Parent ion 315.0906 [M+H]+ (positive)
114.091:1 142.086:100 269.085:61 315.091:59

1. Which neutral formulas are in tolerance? C14H16ClFN2O3 (-0.1 ppm), C7H15F5N4O2S (-0.8 ppm), C14H18O6S (+2.9 ppm), C8H17ClFN6O2P (+3.2 ppm); 30 CHNOPSFCl formulas within 5 ppm
2. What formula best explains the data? C14H16ClFN2O3
3. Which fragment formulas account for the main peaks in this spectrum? 269.085 C13H15ClFN2O+, 142.086 C7H12NO2+
4. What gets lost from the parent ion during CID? CH2O2 (formic acid (or H2O + CO)) to 269.085
5. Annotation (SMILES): CC1(C(=O)O)CCCN1CC(=O)Nc1ccc(F)cc1Cl
6. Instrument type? Orbitrap ID-X
7. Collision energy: NCE 15%
